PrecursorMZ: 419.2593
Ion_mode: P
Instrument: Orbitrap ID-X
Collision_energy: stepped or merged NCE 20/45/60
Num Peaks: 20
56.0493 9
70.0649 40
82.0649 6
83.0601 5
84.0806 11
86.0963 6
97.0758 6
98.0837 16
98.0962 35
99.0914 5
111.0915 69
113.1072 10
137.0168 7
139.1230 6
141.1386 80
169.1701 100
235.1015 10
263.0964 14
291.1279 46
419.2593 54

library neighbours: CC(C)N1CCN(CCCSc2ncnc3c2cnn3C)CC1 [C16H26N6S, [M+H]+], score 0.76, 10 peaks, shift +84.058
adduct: [M+H]+
formula: C21H34N6OS
precursor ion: C21H35N6OS+
groups: tertiary amine; piperazine; thiophene
smiles: CC(C)N1CCN(CCCN2CCN(Cc3nc(-c4cccs4)no3)CC2)CC1
